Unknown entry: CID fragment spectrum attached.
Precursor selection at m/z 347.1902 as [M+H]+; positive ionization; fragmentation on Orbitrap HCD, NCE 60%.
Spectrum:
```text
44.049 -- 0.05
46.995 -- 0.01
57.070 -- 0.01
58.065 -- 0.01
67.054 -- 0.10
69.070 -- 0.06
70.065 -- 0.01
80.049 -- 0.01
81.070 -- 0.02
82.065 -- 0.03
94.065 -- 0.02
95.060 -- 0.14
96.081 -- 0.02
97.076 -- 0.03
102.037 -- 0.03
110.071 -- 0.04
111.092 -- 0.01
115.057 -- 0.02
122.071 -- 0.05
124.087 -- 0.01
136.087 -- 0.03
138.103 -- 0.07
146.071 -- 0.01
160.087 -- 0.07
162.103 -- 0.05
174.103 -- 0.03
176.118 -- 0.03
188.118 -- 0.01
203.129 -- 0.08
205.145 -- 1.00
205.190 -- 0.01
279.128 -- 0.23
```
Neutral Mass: 346.1827
Precursor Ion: C18H27N4OS+
Fragments: 279.128 C13H19N4OS+, 205.145 C11H17N4+, 203.129 C11H15N4+, 160.087 C9H10N3+, 138.103 C7H12N3+, 95.060 C5H7N2+, 69.070 C5H9+, 67.054 C5H7+
Formula: C18H26N4OS
Rdbe: 8
Groups: amide; aniline nitrogen; thioether; pyrrolidine
Smiles: Cc1ccc(N2CC3CN(C(=O)CSC4CCCC4)CC3C2)nn1
